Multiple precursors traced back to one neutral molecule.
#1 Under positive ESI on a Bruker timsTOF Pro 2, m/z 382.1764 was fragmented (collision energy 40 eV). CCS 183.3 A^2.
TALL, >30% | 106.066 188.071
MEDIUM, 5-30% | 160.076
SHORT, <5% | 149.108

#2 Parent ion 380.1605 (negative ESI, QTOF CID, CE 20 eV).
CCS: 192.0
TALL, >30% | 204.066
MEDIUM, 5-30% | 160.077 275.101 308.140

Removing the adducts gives 381.1691 from 382.1764 as [M+H]+; 381.1678 from 380.1605 as [M-H]-.
{"formula": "C21H23N3O4", "fragments": "from the [M-H]- precursor, 308.140 C18H18N3O2-; 204.066 C11H10NO3-; 160.077 C10H10NO-", "smiles": "CC(OC(=O)c1cccc(N2CCCC2=O)c1)C(=O)NCCc1ccncc1", "name": "1-{[2-(pyridin-4-yl)ethyl]carbamoyl}ethyl 3-(2-oxopyrrolidin-1-yl)benzoate"}
